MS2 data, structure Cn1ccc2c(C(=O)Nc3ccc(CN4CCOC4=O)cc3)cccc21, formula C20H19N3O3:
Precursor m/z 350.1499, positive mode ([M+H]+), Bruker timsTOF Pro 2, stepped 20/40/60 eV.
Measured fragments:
158.0607 (Intensität 100) "C10H8NO+"
130.0659 (Intensität 41) "C9H8N+"
263.1185 (Intensität 41) "C17H15N2O+"
103.0547 (Intensität 7) "C8H7+"
77.0390 (Intensität 4) "C6H5+"
132.0814 (Intensität 3) "C9H10N+"
350.1506 (Intensität 3) "C20H20N3O3+"
128.0500 (Intensität 2) "C9H6N+"
132.0449 (Intensität 2) "C8H6NO+"
